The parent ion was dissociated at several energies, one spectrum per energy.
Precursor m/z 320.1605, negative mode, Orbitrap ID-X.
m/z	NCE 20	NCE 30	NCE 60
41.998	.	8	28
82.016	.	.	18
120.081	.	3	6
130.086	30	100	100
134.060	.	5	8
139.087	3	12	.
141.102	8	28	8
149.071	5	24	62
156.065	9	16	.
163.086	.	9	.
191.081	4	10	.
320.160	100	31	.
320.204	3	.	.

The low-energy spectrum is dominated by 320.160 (C16H22N3O4-), the high-energy spectrum by 130.086 (C6H12NO2-).
Question: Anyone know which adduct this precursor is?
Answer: [M-H]-
Question: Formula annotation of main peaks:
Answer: 156.065 C7H10NO3-, 149.071 C8H9N2O-, 130.086 C6H12NO2-, 41.998 CNO-
Question: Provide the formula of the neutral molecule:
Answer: C16H23N3O4
Question: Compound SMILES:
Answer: CCC(C)C(NC(=O)Cn1nc2c(cc1=O)CCCC2)C(=O)O
